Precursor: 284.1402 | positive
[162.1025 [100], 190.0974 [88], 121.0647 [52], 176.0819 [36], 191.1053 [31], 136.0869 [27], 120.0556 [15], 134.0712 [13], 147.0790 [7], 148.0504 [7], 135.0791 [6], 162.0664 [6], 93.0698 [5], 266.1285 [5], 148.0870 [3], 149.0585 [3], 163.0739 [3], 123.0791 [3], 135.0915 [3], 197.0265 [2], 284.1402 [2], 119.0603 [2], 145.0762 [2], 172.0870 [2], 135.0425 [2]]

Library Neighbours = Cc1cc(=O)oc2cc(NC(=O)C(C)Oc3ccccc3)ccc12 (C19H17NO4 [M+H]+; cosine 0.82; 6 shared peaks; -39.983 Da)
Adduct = [M+H]+
Formula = C16H17N3O2
Fragments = 191.1053 C10H13N3O+; 190.0974 C10H12N3O+; 176.0819 C9H10N3O+; 162.1025 C9H12N3+; 121.0647 C8H9O+
Smiles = CC(Oc1ccccc1)C(=O)Nc1nccnc1C1CC1
Instrument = Orbitrap ID-X
Collision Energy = NCE 30
